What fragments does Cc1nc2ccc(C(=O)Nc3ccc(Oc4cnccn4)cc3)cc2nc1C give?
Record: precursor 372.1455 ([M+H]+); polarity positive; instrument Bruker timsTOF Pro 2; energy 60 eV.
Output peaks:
104.0499   4, 117.0446   11, 117.0575   5, 118.0668   3, 129.0465   5, 130.0659   26, 131.0599   11, 142.0534   23, 143.0621   3, 156.0684   3, 157.0761   100, 158.0838   50, 159.0809   4, 159.0911   11, 185.0712   15, 185.0833   5
